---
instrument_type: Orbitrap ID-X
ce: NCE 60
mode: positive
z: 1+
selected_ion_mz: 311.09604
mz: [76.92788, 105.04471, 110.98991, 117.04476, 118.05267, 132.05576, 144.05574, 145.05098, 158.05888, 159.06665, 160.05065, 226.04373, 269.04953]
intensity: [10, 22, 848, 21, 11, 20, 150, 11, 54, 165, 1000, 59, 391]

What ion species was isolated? [M+H]+. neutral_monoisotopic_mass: 310.0888. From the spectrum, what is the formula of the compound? C16H14N4OS. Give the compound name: 1-(PROPAN-2-YL)-6-[5-(THIOPHEN-2-YL)-1,2,4-OXADIAZOL-3-YL]-1H-1,3-BENZODIAZOLE. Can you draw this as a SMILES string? CC(C)n1cnc2ccc(-c3noc(-c4cccs4)n3)cc21.
